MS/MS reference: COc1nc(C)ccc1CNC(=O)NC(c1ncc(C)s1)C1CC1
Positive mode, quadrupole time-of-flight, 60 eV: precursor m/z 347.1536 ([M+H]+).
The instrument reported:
tall (>30%): 137.0303 [C7H7NS+] 150.0380 [C8H8NS+] 152.0538 [C8H10NS+]. medium (5-30%): 73.0110 79.0544 104.0498 [C7H6N+] 106.0660 [C7H8N+] 108.0818 [C7H10N+] 112.0222 [C5H6NS+] 119.0735 [C8H9N+] 136.0223 [C7H6NS+] 139.0259.
Ion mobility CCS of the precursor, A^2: 183.0
